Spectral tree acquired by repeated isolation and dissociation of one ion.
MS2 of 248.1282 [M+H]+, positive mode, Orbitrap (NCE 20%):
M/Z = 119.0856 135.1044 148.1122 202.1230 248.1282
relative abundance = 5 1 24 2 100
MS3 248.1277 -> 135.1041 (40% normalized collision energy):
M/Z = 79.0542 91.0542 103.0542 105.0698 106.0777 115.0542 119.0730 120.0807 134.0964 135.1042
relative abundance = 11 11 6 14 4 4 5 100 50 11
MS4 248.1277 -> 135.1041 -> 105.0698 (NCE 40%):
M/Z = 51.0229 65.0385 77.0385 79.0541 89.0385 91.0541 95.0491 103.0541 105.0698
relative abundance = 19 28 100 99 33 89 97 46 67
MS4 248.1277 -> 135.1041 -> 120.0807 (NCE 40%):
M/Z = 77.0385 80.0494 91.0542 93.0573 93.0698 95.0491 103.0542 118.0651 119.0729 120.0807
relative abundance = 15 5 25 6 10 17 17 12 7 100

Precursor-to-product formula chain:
C14H18NO3+ -(C5H5O3)-> C9H13N+ -(CH4N)-> C8H9+
C14H18NO3+ -(C5H5O3)-> C9H13N+ -(CH3)-> C8H10N+
1. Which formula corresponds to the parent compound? C14H17NO3
2. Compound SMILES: Cc1cc(C)c(N2CC(C(=O)O)CC2=O)c(C)c1
